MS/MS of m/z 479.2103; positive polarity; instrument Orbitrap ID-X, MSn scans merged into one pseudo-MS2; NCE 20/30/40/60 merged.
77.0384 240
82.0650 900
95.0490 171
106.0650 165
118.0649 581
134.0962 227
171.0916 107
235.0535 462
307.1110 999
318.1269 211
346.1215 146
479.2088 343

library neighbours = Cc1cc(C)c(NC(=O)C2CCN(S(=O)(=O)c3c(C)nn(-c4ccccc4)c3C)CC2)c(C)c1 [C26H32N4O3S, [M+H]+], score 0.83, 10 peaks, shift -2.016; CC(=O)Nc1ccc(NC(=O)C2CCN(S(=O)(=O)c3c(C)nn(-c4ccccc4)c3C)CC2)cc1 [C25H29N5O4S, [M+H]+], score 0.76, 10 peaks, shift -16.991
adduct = [M+H]+
formula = C26H30N4O3S
rdbe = 14
smiles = Cc1nn(-c2ccccc2)c(C)c1S(=O)(=O)N1CCC(C(=O)N2CCc3ccccc3C2)CC1
name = 2-{1-[(3,5-DIMETHYL-1-PHENYL-1H-PYRAZOL-4-YL)SULFONYL]PIPERIDINE-4-CARBONYL}-1,2,3,4-TETRAHYDROISOQUINOLINE
